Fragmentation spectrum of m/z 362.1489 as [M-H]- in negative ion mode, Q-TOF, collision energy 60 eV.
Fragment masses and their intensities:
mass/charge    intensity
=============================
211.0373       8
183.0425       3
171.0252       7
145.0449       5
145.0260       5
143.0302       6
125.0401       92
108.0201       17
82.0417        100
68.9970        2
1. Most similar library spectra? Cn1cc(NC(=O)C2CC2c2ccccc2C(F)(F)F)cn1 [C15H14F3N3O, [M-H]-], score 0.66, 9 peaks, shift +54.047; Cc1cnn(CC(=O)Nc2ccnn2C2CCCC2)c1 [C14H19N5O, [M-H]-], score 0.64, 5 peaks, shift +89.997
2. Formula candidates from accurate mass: C19H20F3N3O (+0.9 ppm), C16H27ClFN3OS (+4.0 ppm), C12H26FNO10 (+5.8 ppm), C14H27ClN5O2P (-8.0 ppm), C18H22FN3O4 (-9.0 ppm); 67 CHNOPSFCl formulas within 10 ppm
3. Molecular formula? C19H20F3N3O
4. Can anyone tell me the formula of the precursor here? C19H19F3N3O-
5. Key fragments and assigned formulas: 211.0373 C11H6F3O-, 171.0252 C11H4FO-, 145.0449 C10H6F-, 145.0260 C7H4F3-, 143.0302 C10H4F-, 125.0401 C10H5-, 108.0201 C4H2N3O-
6. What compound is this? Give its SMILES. O=C(Nc1ccnn1C1CCCC1)C1CC1c1ccccc1C(F)(F)F
